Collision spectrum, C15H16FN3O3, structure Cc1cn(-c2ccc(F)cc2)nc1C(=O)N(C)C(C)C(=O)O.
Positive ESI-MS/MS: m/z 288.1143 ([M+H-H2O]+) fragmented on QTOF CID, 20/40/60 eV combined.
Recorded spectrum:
95.029	11	C6H4F+
122.041	10
128.049	2
135.049	5
146.040	9	C9H5FN+
148.056	7
155.062	2
160.044	3	C9H5FN2+
203.062	100	C11H8FN2O+
260.120	11	C14H15FN3O+
